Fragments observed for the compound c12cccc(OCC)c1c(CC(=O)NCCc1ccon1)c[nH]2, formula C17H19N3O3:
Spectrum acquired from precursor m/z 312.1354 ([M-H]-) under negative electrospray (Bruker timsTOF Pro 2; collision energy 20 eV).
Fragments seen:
(111.055, 3)(C5H7N2O-) (145.054, 54)(C9H7NO-) (171.032, 7)(C10H5NO2-) (188.060, 21)(C10H8N2O2-) (200.070, 3)(C12H10NO2-) (217.098, 89)(C12H13N2O2-) (229.096, 4)(C13H13N2O2-) (240.078, 5) (241.085, 31) (265.085, 2) (270.126, 44)(C15H16N3O2-) (283.096, 100)(C15H13N3O3-) (312.136, 91)(C17H18N3O3-)
CCS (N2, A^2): 167.6
